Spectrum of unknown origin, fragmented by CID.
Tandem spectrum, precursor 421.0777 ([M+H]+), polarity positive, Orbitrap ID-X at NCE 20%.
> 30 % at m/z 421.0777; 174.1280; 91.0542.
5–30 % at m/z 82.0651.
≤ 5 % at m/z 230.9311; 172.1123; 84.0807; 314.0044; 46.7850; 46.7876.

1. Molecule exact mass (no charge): 420.0699
2. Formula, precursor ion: C19H22IN2O+
3. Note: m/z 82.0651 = C5H8N+
4. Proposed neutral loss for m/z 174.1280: C7H6INO
5. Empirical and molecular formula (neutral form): C19H21IN2O
6. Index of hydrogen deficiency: 10
7. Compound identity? 4-IBP
8. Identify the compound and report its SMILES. C1CC(NC(=O)c2ccc(I)cc2)CCN1Cc1ccccc1
